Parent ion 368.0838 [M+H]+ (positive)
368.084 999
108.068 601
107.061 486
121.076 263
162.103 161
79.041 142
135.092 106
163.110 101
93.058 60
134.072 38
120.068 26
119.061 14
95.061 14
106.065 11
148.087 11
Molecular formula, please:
C16H18ClN3O3S
What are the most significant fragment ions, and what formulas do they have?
162.103 C9H12N3+; 135.092 C8H11N2+; 121.076 C7H9N2+; 108.068 C6H8N2+; 107.061 C6H7N2+; 79.041 C5H5N+
Deduced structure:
COc1ccc(S(=O)(=O)N2CCN(c3ccncc3)CC2)cc1Cl
Instrument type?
Bruker timsTOF Pro 2
Collision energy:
20/40/60 eV combined
CCS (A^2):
188.1
